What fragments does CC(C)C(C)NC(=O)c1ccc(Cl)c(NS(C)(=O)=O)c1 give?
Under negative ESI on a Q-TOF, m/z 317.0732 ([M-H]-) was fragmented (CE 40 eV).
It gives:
productMz = [239.0960, 90.0353, 168.0221, 238.0884, 126.0118, 203.1187, 317.0742, 202.1113, 76.9704, 99.0010, 202.9805];
y = [999, 347, 266, 177, 146, 114, 96, 54, 46, 46, 27];
ann = ["C12H16ClN2O-", "C6H4N-", "", "", "C6H5ClN-", "C12H15N2O-", "C13H18ClN2O3S-", "C12H14N2O-", "CHO2S-", "", ""]
